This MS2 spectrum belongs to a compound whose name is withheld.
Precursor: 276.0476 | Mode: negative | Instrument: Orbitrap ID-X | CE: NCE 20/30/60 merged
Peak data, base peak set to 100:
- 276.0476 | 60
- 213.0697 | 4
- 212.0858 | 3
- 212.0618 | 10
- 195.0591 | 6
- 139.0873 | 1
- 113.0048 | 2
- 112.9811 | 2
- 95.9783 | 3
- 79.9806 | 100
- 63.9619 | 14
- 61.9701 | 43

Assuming [M-H]-, subtracting the adduct gives 276.0476 + 1.0073 = 277.0549 Da for the neutral.
Got 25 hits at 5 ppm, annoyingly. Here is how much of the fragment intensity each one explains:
C7H17FNO5PS -0.1 ppm, 96%
C8H17ClFNO4S -0.8 ppm, 99%
C6H13F2N3O5S +1.7 ppm, 85%
C9H15N3O3S2 -2.2 ppm, 100%
Top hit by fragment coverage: C9H15N3O3S2 [-2.2 ppm, RDBE 4]
Explaining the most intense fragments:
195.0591 C9H11N2OS-, loss of H3NO2S
79.9806 H2NO2S-, loss of C9H12N2OS
63.9619 O2S-, loss of C9H14N3OS
61.9701 NOS-, loss of C9H14N2O2S
Cleaved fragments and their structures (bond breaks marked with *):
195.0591 *c1cnc(NC2CCCC(O)C2)s1
79.9806 *S(N)(=O)=O
Answer: C9H15N3O3S2, NS(=O)(=O)c1cnc(NC2CCCC(O)C2)s1
